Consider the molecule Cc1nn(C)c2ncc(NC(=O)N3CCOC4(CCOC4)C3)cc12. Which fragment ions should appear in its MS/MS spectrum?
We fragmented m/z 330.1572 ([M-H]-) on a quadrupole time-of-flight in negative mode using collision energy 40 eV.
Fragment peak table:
82.0650 <9>, 85.0299 <100>, 105.0345 <9>, 146.0591 <18>, 161.0819 <22>, 171.0701 <5>
CCS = 194.8
